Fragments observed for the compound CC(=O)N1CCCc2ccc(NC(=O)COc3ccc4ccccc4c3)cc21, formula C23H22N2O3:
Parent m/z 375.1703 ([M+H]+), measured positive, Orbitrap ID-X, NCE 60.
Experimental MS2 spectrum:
231.113/13 "C13H15N2O2+"
203.118/35 "C12H15N2O+"
190.110/28 "C11H14N2O+"
189.102/29 "C11H13N2O+"
175.086/12 "C10H11N2O+"
173.083/16 "C11H11NO+"
172.076/15 "C11H10NO+"
161.107/88 "C10H13N2+"
161.071/100 "C9H9N2O+"
160.075/10 "C10H10NO+"
157.064/24 "C11H9O+"
155.060/13 "C10H7N2+"
149.107/22 "C9H13N2+"
148.099/44 "C9H12N2+"
147.091/13 "C9H11N2+"
145.088/13 "C10H11N+"
144.080/12 "C10H10N+"
133.076/10 "C8H9N2+"
129.069/49 "C10H9+"
121.076/12 "C7H9N2+"
